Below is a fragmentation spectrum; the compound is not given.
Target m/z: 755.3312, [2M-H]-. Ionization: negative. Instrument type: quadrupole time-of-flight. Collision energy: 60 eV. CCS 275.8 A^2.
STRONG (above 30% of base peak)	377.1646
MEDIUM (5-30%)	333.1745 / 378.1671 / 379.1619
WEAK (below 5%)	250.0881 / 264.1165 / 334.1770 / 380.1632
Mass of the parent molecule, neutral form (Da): 378.1710. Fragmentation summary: 377.1646 C20H26ClN2O3-; 333.1745 C19H26ClN2O-. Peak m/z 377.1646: C20H26ClN2O3-. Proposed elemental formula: C20H27ClN2O3. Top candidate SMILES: O=C(NC(c1cccc(Cl)c1)C1CCCCC1)C1CCC(C(=O)O)NC1.
